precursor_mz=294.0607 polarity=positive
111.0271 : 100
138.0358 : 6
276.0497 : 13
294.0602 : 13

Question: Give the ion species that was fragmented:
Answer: [M+H]+
Question: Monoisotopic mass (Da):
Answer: 293.0522
Question: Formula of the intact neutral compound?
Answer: C14H12FNO3S
Question: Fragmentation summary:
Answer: 276.0497 C14H11FNO2S+; 138.0358 C7H5FNO+
Question: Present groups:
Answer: carboxylic acid, amide, benzene ring, thiophene, aryl fluoride
Question: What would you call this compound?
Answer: 4-fluoro-3-[2-(thiophen-3-yl)propanamido]benzoic acid
Question: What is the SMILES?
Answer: CC(C(=O)Nc1cc(C(=O)O)ccc1F)c1ccsc1
Question: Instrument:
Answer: Bruker timsTOF Pro 2
Question: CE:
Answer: 20 eV
